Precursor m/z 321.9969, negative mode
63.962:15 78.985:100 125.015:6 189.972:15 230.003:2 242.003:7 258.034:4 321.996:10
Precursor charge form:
[M-H]-
What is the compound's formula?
C11H14ClNO4S2
Which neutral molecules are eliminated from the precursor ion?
O2S (sulfur dioxide) to 258.034
Any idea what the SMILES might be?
CC1(NS(=O)(=O)c2ccc(Cl)cc2)CCS(=O)(=O)C1
Which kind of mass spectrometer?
Orbitrap ID-X
Energy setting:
30% (normalized)
